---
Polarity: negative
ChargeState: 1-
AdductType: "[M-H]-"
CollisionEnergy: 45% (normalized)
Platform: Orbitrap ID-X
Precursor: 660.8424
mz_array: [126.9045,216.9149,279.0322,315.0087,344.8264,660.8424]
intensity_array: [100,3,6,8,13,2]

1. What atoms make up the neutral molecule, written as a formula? C22H14Cl2I2N2O2
2. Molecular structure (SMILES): Cc1cc(C(C#N)c2ccc(Cl)cc2)c(Cl)cc1NC(=O)c1cc(I)cc(I)c1O
3. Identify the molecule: Closantel
